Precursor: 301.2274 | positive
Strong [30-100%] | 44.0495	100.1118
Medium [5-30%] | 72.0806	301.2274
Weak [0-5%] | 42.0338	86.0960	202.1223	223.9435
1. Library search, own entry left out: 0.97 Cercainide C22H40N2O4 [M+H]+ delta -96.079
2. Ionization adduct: [M+H]+
3. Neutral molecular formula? C19H28N2O
4. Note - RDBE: 7
5. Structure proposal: CCN(CC)C(C)C(=O)Nc1c2c(cc3c1CCC3)CCC2
6. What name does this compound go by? 2-(diethylamino)-N-(1,2,3,5,6,7-hexahydro-s-indacen-4-yl)propanamide
7. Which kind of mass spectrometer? Orbitrap ID-X, MSn scans merged into one pseudo-MS2
8. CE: NCE 20/30/40/60 merged
